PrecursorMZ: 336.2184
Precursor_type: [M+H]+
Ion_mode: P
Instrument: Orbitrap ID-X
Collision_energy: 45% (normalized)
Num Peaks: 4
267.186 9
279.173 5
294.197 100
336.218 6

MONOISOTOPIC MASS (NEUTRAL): 335.2110. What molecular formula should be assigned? C20H25N5. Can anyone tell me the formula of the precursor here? C20H26N5+. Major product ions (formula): 294.197 C19H24N3+; 279.173 C18H21N3+; 267.186 C18H23N2+. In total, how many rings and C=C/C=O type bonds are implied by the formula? 11. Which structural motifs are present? nitrile; pyridine. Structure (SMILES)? CC(C)(C)c1ccnc(-c2cc(C(C)(C)C)cc(C(N)=NC#N)n2)c1.
